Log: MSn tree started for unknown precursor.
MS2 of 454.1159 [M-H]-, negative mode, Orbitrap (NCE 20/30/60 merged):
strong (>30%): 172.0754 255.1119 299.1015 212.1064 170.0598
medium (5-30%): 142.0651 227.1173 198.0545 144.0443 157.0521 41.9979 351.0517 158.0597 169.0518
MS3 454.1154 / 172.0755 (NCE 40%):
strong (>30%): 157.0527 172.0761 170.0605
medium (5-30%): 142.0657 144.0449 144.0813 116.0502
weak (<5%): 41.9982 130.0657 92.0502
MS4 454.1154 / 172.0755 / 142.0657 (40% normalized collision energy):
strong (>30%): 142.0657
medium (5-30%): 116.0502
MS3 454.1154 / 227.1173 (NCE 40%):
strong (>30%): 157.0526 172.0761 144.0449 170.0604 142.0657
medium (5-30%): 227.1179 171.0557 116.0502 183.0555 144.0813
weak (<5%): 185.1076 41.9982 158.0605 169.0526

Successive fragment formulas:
C23H21ClN3O5-, minus C12H11ClN2O4 gives C11H10NO-, minus CH2O gives C10H8N-
Question: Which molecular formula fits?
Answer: C23H22ClN3O5
Question: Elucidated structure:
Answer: CCC(NC(=O)C(Cc1cc(=O)[nH]c2ccccc12)NC(=O)c1ccc(Cl)cc1)C(=O)O
